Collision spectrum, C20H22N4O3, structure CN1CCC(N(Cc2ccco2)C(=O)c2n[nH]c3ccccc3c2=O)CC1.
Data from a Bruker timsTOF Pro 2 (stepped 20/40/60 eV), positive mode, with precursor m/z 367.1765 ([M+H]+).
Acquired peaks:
367.1773	100	C20H23N4O3+
285.1354	9	C15H17N4O2+
242.0932	10	C13H12N3O2+
190.0615	2	C9H8N3O2+
173.0351	4	C9H5N2O2+
145.0404	3	C8H5N2O+
98.0973	26	C6H12N+
96.0817	55	C6H10N+
94.0660	2	C6H8N+
81.0345	49	C5H5O+
